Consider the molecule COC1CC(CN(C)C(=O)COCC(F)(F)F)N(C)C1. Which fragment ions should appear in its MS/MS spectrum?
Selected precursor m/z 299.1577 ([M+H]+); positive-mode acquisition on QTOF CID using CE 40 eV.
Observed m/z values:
ABUNDANT (>30%): 96.0810 [C6H10N+] 128.1074 [C7H14NO+]. LESS ABUNDANT (5-30%): 68.0496 [C4H6N+] 79.0544 [C6H7+] 80.0501 81.0576 [C5H7N+] 82.0652 [C5H8N+] 94.0655 [C6H8N+] 100.0758 [C5H10NO+] 113.0206 [C3H4F3O+] 114.0916 [C6H12NO+]. LOW ABUNDANCE (<5%): 85.0649 [C5H9O+].
CCS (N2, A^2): 159.9
